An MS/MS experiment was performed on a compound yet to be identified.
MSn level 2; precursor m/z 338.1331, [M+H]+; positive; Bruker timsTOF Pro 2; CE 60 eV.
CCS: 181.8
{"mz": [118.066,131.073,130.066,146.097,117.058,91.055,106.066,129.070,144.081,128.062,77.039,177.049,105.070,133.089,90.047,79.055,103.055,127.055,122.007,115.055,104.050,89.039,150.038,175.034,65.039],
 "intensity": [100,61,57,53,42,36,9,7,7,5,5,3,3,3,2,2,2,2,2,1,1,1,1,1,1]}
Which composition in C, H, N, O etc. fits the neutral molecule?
C19H19N3OS
Elucidated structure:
CC1Cc2ccccc2N1CC(=O)Nc1sc2c(c1C#N)CCC2
Common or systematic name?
N-{3-cyano-4H,5H,6H-cyclopenta[b]thiophen-2-yl}-2-(2-methyl-2,3-dihydro-1H-indol-1-yl)acetamide
